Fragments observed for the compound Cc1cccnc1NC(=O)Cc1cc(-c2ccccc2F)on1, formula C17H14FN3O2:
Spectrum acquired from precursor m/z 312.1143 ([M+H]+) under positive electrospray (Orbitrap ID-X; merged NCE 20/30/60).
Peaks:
**+++, >30%** 109.0757 [C6H9N2+]; 312.1142 [C17H15FN3O2+]
**++, 5-30%** 123.0237; 110.0596; 204.0456 [C11H7FNO2+]
**+, <5%** 121.0444; 135.0551 [C7H7N2O+]; 148.0554 [C9H7FN+]; 194.0611; 92.0491 [C6H6N+]; 294.1038 [C17H13FN3O+]; 68.9967
